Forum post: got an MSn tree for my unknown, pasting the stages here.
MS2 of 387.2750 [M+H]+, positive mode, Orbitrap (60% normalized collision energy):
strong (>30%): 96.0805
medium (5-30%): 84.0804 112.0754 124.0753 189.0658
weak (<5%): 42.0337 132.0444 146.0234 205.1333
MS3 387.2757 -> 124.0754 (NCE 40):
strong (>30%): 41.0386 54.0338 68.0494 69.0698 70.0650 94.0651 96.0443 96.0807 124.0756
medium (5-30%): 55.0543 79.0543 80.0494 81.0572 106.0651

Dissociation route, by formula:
C22H35N4O2+ -(C15H25N3O)-> C7H10NO+
MolecularFormula: C22H34N4O2
Structure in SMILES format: CCN(CC)C(=O)c1cccc(NC(=O)CN2CCCC(N3CCCC3)C2)c1
